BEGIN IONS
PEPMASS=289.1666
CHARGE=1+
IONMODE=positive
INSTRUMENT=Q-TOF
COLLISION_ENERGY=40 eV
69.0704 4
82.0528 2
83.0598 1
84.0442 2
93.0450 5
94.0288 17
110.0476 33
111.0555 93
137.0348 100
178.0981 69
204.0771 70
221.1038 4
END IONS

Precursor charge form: [M+H]+
What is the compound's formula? C15H20N4O2
Molecular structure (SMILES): CC1(NC(=O)Nc2ncccc2OCCCC#N)CCC1
